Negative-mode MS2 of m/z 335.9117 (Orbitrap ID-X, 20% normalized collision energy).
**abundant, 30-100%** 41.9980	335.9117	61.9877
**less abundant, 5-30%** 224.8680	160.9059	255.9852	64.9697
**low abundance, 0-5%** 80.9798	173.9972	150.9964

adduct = [M-H]-
formula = C8H8BrN3O3S2
smiles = Cc1noc(CNS(=O)(=O)c2ccc(Br)s2)n1
